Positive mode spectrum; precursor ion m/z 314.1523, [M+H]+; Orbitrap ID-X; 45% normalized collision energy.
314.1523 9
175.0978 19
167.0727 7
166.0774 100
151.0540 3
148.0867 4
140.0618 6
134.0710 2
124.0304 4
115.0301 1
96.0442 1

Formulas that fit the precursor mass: C8H24N7O2PS (+0.1 ppm), C15H16FN7 (-0.3 ppm), C9H24ClN7OS (-0.4 ppm), C14H26ClF2NS (+2.5 ppm), C14H23N3O3S (-3.2 ppm); 17 CHNOPSFCl formulas within 5 ppm. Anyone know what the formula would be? C15H16FN7. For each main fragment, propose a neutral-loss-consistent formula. 175.0978 C9H11N4+, 167.0727 C7H8FN4+, 166.0774 C8H9FN3+, 148.0867 C8H10N3+, 140.0618 C6H7FN3+, 124.0304 C5H3FN3+. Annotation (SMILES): Cc1cc(N2CCN(c3ncc(F)cn3)CC2)n2nccc2n1.
